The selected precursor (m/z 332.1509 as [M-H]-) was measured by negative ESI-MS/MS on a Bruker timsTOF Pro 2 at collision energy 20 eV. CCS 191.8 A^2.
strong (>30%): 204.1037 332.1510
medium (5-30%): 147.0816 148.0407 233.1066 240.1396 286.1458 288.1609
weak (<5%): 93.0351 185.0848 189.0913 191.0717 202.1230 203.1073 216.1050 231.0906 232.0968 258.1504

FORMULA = C18H23NO5
SMILES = O=C(O)CN(C(=O)c1ccc(OCC2CC2)cc1)C1CCOCC1
